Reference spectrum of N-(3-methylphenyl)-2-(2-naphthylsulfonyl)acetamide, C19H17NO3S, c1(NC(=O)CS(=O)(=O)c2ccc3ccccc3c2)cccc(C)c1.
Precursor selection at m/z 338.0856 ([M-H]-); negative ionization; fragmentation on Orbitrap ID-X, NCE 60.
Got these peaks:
60.9748 7 CHOS-
63.9619 74 O2S-
78.9854 27 CH3O2S-
106.0658 20 C7H8N-
141.0707 100
143.0498 5
167.0499 12
183.0448 11
214.0102 2
231.0122 35 C12H7O3S-
